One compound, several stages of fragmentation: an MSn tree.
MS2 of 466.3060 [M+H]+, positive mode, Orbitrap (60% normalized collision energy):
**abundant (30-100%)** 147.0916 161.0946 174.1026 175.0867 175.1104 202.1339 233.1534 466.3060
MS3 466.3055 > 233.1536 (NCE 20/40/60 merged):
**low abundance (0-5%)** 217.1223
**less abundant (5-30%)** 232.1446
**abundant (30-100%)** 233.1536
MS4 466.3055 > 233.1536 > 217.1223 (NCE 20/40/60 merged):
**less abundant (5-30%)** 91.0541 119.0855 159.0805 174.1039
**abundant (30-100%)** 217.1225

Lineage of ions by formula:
C28H40N3O3+ -(C13H19N3O)-> C15H21O2+ -(CH4)-> C14H17O2+
Q: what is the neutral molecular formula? C28H39N3O3
Tentative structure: Cc1cc2nc(NCCCO)n(CC(=O)c3cc(C(C)(C)C)c(O)c(C(C)(C)C)c3)c2cc1C
